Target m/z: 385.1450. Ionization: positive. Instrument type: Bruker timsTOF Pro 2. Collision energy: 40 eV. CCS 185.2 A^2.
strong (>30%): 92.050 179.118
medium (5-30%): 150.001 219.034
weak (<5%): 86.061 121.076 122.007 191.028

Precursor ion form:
[M+H]+
Determine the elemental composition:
C18H20N6O2S
Predicted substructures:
methoxy; tertiary amine; pyridine; thiophene; pyrimidine
Best-matching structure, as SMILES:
c1cncc(CN(CCOC)Cc2nnc3n(C)c(=O)c4sccc4n23)c1
